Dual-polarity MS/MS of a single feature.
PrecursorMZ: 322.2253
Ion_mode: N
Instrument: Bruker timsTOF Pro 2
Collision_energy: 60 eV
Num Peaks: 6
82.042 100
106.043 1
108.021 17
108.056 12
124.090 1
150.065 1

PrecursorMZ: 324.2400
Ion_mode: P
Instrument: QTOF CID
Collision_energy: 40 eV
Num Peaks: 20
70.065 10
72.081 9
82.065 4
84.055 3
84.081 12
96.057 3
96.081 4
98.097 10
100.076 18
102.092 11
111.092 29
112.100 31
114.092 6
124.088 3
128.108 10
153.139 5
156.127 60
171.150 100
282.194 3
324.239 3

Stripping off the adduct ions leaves 323.2326 from 322.2253 as [M-H]-, 323.2327 from 324.2400 as [M+H]+.
Formula	C16H29N5O2
Fragments	from the [M-H]- precursor, 108.056 C5H6N3-, 108.021 C4H2N3O-, 82.042 C3H4N3-
Smiles	CC(O)CN1CCN(CC(=O)Nc2ccnn2C(C)C)CC1C
